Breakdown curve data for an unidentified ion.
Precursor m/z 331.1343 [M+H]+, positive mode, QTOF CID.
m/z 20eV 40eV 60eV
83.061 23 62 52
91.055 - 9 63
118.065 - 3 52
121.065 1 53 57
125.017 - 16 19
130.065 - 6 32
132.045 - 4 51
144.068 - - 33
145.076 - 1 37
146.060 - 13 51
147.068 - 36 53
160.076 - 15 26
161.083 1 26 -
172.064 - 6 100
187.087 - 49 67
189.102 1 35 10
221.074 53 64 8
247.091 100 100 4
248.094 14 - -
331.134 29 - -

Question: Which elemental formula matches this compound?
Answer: C15H18N6OS
Question: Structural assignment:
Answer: COc1ccc(-n2ccnc2SC(C)c2nnnn2C)c(C)c1
Question: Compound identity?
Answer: 5-(1-{[1-(4-methoxy-2-methylphenyl)-1H-imidazol-2-yl]sulfanyl}ethyl)-1-methyl-1H-1,2,3,4-tetrazole
